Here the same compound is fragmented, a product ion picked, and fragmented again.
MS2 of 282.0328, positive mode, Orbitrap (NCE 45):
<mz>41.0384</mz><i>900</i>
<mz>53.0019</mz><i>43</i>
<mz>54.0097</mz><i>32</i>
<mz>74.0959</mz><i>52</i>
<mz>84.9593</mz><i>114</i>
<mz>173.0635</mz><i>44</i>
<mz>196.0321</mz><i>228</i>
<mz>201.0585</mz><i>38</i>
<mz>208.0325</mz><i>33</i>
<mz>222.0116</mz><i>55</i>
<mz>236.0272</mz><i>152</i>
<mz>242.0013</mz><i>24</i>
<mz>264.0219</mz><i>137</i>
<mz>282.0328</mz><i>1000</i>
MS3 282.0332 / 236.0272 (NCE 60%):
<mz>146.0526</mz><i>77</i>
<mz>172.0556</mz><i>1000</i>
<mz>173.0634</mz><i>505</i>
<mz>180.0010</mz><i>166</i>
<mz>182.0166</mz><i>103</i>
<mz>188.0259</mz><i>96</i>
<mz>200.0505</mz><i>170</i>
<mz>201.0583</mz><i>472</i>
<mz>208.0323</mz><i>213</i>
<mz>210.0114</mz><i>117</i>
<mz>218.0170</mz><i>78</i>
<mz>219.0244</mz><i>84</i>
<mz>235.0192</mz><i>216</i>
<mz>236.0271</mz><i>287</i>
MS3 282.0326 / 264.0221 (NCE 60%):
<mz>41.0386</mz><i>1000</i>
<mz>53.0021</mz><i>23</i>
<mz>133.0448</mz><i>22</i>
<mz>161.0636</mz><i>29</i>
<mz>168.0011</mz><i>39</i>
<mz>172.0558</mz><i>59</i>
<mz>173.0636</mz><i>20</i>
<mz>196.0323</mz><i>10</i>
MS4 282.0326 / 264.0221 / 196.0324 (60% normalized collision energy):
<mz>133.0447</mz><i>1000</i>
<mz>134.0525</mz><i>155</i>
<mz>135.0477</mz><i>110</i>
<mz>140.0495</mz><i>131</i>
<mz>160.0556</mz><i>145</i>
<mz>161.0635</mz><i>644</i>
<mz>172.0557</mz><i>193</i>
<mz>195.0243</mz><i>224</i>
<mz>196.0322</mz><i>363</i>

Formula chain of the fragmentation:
C13H10ClFNO3+, minus CH2O2 gives C12H8ClFNO+
C13H10ClFNO3+, minus H2O gives C13H8ClFNO2+, minus C3O2 gives C10H8ClFN+
- Which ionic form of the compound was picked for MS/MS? [M+H]+
- What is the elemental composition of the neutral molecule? C13H9ClFNO3
- Please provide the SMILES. O=C(O)c1cn(C2CC2)c2cc(Cl)c(F)cc2c1=O
